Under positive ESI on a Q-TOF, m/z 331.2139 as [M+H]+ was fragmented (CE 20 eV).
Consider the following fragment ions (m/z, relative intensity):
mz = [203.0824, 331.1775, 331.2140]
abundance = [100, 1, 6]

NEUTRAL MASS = 330.2056
PRECURSOR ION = C18H27N4O2+
FRAGMENTS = 203.0824 C11H11N2O2+
FORMULA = C18H26N4O2
RDBE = 8
GROUPS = amide, lactam, tertiary amine, aniline nitrogen, benzene ring, piperazine
SMILES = CN1CCC(=O)Nc2cc(C(=O)N3CCN(CCC)CC3)ccc21
